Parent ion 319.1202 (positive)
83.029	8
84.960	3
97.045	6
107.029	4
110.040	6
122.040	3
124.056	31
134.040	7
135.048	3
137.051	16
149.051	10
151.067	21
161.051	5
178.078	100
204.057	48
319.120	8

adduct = [M+H]+
candidate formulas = C15H15FN4O3 (+0.3 ppm), C12H20Cl2N6 (+0.9 ppm), C10H18F4N4OS (-2.6 ppm), C9H21Cl2FN6O (-2.7 ppm); 29 CHNOPSFCl formulas within 5 ppm
formula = C15H15FN4O3
smiles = O=C(Nc1ccnn1-c1ccc(F)cc1)NC1CC(C(=O)O)C1
instrument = Orbitrap ID-X, MSn scans merged into one pseudo-MS2
collision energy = merged NCE 20/30/40/60
